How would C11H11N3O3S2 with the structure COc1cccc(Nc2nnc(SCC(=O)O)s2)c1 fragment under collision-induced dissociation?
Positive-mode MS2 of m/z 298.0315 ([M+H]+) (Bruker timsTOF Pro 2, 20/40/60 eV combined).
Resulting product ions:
dominant (over 30%): 298.032 [C11H12N3O3S2+] | intermediate (5 to 30%): 148.064,149.072,166.020,166.033,181.044,280.021 [C11H10N3O2S2+]
